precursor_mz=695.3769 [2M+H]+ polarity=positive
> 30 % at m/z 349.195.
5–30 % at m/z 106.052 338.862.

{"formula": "C19H21N7", "rdbe": "13", "groups": "benzene ring; imidazole; pyrimidine", "smiles": "c1nc(NCc2ccc3c(c2)nc(C)n3C2CC2)c2ncn(CC)c2n1", "name": "N-[(1-cyclopropyl-2-methyl-1H-1,3-benzodiazol-5-yl)methyl]-9-ethyl-9H-purin-6-amine", "instrument": "Bruker timsTOF Pro 2", "collision_energy": "20 eV", "ccs": "234.2"}
